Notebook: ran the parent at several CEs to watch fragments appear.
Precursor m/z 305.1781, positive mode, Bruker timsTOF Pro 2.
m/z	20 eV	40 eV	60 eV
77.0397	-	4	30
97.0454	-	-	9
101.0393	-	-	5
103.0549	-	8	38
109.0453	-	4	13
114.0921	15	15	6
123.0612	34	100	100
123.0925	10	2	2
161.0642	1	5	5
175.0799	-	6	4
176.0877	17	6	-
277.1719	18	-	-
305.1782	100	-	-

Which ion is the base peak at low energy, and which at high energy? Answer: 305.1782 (C16H22FN4O+) and 123.0612 (C8H8F+), respectively.
1. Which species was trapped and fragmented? [M+H]+
2. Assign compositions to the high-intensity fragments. 123.0612 C8H8F+, 114.0921 C6H12NO+, 109.0453 C7H6F+
3. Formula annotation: C16H21FN4O
4. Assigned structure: n1nn(Cc2ccc(F)cc2C)cc1CN1CCCC1CO
5. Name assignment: [1-({1-[(4-fluoro-2-methylphenyl)methyl]-1H-1,2,3-triazol-4-yl}methyl)pyrrolidin-2-yl]methanol
